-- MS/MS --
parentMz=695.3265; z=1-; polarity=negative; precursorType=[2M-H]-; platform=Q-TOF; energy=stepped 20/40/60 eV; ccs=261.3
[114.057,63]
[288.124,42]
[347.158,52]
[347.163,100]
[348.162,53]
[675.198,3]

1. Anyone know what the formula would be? C18H24N2O5
2. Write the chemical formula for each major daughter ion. 288.124 C16H18NO4-, 114.057 C5H8NO2-
3. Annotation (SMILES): CCOc1ccccc1C(CC(=O)N1CCCC1C(=O)O)NC(C)=O
4. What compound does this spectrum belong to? 1-[3-acetamido-3-(2-ethoxyphenyl)propanoyl]pyrrolidine-2-carboxylic acid
